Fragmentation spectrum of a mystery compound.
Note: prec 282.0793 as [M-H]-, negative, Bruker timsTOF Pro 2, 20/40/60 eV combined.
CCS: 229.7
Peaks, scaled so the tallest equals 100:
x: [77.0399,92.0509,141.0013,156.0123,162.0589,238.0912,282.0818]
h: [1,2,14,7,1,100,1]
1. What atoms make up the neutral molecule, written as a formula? C13H17NO4S
2. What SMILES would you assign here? O=C(O)CC1CCCCN1S(=O)(=O)c1ccccc1
